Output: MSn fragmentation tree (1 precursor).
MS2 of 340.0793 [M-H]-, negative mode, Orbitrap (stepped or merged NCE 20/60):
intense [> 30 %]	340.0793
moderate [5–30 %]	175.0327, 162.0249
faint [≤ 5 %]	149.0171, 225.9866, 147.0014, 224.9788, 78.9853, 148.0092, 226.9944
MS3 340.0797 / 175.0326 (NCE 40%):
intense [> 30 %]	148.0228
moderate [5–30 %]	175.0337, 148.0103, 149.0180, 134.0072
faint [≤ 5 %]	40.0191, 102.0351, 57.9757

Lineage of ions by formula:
C14H18N3O3S2-, minus C5H11NO3S gives C9H7N2S-
- Predicted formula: C14H19N3O3S2
- Propose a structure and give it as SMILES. CS(=O)(=O)c1cccc2sc(NCCN3CCOCC3)nc12
